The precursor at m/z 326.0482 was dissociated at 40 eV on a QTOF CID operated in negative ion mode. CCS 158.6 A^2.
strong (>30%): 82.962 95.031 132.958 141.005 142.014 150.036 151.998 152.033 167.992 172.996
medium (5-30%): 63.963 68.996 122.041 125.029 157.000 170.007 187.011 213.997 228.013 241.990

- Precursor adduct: [M-H]-
- Monoisotopic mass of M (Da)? 327.0552
- Proposed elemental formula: C12H13F4NO3S
- Ring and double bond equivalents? 5
- Substructures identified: sulfone; alcohol; aniline nitrogen; benzene ring; trifluoromethyl; aryl fluoride
- Connectivity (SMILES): c1cc(F)cc(S(=O)(=O)C(F)(F)F)c1NCC1(O)CCC1
